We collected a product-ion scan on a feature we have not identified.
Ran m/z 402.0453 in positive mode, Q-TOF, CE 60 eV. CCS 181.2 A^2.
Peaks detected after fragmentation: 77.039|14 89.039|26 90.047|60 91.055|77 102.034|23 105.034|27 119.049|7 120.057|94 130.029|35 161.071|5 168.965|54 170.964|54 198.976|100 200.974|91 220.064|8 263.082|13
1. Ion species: [M+H]+
2. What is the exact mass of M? 401.0375
3. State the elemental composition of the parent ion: C18H17BrN3O3+
4. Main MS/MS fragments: 198.976 C8H8BrO+; 91.055 C7H7+; 90.047 C7H6+
5. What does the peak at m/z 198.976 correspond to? C8H8BrO+
6. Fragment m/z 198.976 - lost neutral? C10H9N3O2
7. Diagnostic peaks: 91.055 = benzyl/tropylium, 77.039 = phenyl
8. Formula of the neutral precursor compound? C18H16BrN3O3
9. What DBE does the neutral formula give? 12
10. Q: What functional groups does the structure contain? amide; methoxy; benzene ring; aryl bromide
11. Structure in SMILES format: CNC(=O)c1nn(Cc2cc(OC)ccc2Br)c(=O)c2ccccc12
